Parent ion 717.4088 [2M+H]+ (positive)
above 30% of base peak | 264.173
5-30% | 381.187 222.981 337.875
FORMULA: C19H26N4O3
SMILES: COC1CC(COc2cccnc2)N(C(=O)CCc2c(C)n[nH]c2C)C1
NAME: 3-(3,5-dimethyl-1H-pyrazol-4-yl)-1-[(2S,4R)-4-methoxy-2-[(pyridin-3-yloxy)methyl]pyrrolidin-1-yl]propan-1-one
INSTRUMENT: Bruker timsTOF Pro 2
COLLISION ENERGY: 60 eV
CCS: 257.3
